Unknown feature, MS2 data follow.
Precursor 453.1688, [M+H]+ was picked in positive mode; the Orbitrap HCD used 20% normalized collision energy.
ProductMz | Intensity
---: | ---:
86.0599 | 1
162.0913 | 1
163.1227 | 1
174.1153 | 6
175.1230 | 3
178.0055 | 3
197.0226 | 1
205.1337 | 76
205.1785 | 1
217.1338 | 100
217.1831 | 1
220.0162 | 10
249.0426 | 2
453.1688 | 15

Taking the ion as [M+H]+, the neutral mass is 453.1688 - 1.0073 = 452.1615 Da.
Tolerance 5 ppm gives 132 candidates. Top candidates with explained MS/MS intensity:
C24H25ClN4O3 0.0 ppm, 100%
C23H25N4O4P +0.4 ppm, 100%
C17H24F4N6O2S -0.5 ppm, 100%
C19H22F2N6O5 -1.0 ppm, 100%
C16H25N10O2PS -1.1 ppm, 100%
Although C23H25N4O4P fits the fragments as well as C24H25ClN4O3 does, the formula is C24H25ClN4O3 (0.0 ppm, RDBE 14).
Proposed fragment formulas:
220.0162 C11H7ClNO2+, loss of C13H19N3O
217.1338 C13H17N2O+, loss of C11H9ClN2O2
205.1337 C12H17N2O+, loss of C12H9ClN2O2
175.1230 C11H15N2+, loss of C13H11ClN2O3
174.1153 C11H14N2+, loss of C13H12ClN2O3
Observed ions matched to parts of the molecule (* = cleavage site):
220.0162 *C(=O)c1c(-c2ccccc2Cl)noc1C
217.1338 *Cc1ccccc1N1CCN(C(C)=O)CC1
205.1337 *c1ccccc1N1CCN(C(C)=O)CC1
175.1230 *Cc1ccccc1N1CCN(*)CC1
Record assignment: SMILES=CC(=O)N1CCN(c2ccccc2CNC(=O)c2c(-c3ccccc3Cl)noc2C)CC1; formula=C24H25ClN4O3
